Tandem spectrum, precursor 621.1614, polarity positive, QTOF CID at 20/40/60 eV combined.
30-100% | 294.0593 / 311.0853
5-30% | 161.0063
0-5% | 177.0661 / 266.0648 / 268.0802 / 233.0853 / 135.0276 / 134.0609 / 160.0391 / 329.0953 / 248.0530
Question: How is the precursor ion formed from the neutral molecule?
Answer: [2M+H]+
Question: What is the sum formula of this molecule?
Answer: C17H14N2O2S
Question: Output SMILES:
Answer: Cc1ccc(C(N)=O)cc1NC(=O)c1csc2ccccc12
Question: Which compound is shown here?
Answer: N-(5-carbamoyl-2-methylphenyl)-1-benzothiophene-3-carboxamide
